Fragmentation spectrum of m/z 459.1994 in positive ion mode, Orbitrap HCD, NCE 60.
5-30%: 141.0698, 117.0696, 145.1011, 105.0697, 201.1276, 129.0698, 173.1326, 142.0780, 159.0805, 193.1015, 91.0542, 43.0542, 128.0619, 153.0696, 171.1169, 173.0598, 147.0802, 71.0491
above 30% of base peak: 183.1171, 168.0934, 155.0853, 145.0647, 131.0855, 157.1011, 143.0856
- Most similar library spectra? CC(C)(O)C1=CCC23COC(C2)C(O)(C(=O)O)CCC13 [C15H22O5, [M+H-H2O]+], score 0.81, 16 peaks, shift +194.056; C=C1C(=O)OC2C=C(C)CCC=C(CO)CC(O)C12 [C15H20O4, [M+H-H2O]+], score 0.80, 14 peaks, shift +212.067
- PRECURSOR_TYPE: [M+Na]+
- What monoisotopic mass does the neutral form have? 436.2097
- Formula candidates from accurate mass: C15H34ClFN4O7 (+0.4 ppm), C23H32O8 (+1.1 ppm), C16H33Cl2F3N6 (+1.4 ppm), C23H36Cl2F2O (-2.2 ppm), C20H24N10O2 (+4.1 ppm); 72 CHNOPSFCl formulas within 5 ppm
- Deduce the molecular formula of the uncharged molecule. C23H32O8
- Fragment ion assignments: 173.0598 C11H9O2+, 147.0802 C10H11O+, 105.0697 C8H9+, 91.0542 C7H7+, 71.0491 C4H7O+, 43.0542 C3H7+
- NP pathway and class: Terpenoids > Sesquiterpenoids
- In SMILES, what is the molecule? C=C1C(=O)OC2CC(COC(=O)C(C)C)=C(C(C)CCCOC(C)=O)C(OC(C)=O)C12
- Which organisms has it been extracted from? Eriophyllum lanatum
